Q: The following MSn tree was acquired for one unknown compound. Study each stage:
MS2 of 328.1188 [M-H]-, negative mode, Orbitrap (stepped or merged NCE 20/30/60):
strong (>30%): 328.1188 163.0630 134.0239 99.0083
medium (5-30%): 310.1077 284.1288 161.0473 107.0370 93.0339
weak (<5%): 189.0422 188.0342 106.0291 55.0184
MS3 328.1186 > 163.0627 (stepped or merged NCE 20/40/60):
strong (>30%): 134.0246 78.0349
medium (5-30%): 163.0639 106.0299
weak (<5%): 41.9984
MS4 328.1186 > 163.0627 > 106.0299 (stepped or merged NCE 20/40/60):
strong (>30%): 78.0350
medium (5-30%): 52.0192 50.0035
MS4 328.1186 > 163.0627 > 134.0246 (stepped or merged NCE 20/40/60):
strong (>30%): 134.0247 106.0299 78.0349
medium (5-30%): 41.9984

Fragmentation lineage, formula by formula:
C18H18NO5- -(C9H9O3)-> C9H9NO2- -(C3H5O)-> C6H4NO-
C18H18NO5- -(C9H9O3)-> C9H9NO2- -(C2H5)-> C7H4NO2-
{"formula": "C18H19NO5", "smiles": "c1ccc(OCCOc2ccc(NC(=O)CCC(=O)O)cc2)cc1", "name": "4-oxo-4-[4-(2-phenoxyethoxy)anilino]butanoic acid"}
